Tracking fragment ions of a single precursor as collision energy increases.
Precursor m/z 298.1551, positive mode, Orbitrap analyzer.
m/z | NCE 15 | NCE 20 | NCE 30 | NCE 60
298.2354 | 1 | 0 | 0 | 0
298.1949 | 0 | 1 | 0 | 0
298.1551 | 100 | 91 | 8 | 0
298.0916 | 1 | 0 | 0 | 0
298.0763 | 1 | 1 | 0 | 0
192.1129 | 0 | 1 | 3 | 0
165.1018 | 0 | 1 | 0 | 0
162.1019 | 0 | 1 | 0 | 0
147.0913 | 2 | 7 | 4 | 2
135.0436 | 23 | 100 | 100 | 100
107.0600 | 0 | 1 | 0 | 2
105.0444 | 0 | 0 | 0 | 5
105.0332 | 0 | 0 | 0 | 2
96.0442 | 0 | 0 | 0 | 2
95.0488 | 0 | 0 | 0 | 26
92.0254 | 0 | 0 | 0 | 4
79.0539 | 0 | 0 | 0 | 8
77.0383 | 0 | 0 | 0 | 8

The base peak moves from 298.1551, C17H20N3O2+, at the lowest energy to 135.0436, C8H7O2+, at the highest.
1. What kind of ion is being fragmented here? [M+H]+
2. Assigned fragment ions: 135.0436 C8H7O2+; 95.0488 C6H7O+
3. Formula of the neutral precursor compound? C17H19N3O2
4. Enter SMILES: COc1ccccc1C(=O)NC1CCN(c2ccccn2)C1
